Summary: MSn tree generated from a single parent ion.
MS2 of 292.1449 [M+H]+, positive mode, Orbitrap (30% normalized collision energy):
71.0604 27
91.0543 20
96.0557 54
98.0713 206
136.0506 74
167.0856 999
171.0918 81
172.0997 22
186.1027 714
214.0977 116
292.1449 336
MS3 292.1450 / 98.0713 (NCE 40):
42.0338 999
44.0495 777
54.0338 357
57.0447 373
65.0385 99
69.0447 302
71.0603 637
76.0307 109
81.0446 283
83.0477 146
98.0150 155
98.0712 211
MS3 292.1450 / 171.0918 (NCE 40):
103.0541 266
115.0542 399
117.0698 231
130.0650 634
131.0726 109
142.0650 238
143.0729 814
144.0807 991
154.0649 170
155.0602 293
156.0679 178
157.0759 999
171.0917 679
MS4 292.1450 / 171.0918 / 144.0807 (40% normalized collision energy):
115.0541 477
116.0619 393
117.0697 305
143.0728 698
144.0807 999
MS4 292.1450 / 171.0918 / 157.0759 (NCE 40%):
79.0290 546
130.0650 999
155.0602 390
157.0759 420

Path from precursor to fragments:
C18H18N3O+, minus C14H10O gives C4H8N3+
formula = C18H17N3O
smiles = Cn1cc(NC(=O)C(c2ccccc2)c2ccccc2)cn1
